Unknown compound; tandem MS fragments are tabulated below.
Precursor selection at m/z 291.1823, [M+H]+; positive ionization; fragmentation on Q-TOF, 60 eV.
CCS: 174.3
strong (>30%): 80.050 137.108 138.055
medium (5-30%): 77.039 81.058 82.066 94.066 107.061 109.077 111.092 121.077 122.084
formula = C15H22N4O2
smiles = Cc1nn(C)c(C)c1C(C)NC(=O)c1ncoc1C(C)C
